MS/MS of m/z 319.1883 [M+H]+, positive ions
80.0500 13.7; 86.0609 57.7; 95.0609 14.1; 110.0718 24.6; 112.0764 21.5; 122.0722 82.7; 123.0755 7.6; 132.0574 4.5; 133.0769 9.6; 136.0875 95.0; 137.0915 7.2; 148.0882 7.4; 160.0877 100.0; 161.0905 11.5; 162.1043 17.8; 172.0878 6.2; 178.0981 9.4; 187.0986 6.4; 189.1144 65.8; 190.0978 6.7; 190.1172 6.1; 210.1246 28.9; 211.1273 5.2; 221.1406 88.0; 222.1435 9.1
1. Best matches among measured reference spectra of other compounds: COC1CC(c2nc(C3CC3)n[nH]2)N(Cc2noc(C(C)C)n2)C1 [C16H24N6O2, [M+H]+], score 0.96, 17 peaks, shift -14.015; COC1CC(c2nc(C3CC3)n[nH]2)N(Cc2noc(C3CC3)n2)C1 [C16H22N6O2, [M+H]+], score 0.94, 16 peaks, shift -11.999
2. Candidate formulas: C17H25F3O2 (+1.1 ppm), C12H23FN6O3 (-1.7 ppm), C15H22N6O2 (+1.9 ppm), C12H26N6O2S (-8.7 ppm); 24 CHNOPSFCl formulas within 10 ppm
3. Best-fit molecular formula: C15H22N6O2
4. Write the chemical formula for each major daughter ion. 221.1406 C11H17N4O+, 160.0877 C9H10N3+, 136.0875 C7H10N3+
5. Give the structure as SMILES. CCc1nc(CN2CC(OC)CC2c2nc(C3CC3)n[nH]2)no1
6. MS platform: Bruker timsTOF Pro 2
7. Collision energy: 40 eV
8. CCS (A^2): 176.3
